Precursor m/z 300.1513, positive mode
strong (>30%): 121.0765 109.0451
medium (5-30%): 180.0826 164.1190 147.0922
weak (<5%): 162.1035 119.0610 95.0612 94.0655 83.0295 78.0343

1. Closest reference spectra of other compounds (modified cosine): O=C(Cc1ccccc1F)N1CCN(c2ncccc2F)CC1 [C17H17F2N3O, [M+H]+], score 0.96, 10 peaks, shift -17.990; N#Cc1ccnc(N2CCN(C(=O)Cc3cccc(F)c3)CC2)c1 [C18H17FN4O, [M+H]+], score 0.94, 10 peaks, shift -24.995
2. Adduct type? [M+H]+
3. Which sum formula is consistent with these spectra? C17H18FN3O
4. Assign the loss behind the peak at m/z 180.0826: C7H8N2
5. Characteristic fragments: 109.0451 = fluorobenzyl
6. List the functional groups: amide; benzene ring; pyridine; piperazine; aryl fluoride
7. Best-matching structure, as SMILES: O=C(Cc1cccc(F)c1)N1CCN(c2ccccn2)CC1
8. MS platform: Bruker timsTOF Pro 2
9. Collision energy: 40 eV
10. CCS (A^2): 160.5
